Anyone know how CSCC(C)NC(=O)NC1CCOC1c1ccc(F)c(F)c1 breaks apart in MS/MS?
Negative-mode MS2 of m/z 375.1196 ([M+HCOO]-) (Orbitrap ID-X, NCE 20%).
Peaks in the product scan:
LOW ABUNDANCE, <5%: 59.024 [CH3N2O-] | LESS ABUNDANT, 5-30%: 147.059 [C5H11N2OS-],281.110 [C14H15F2N2O2-],329.114 [C15H19F2N2O2S-] | ABUNDANT, >30%: 44.998
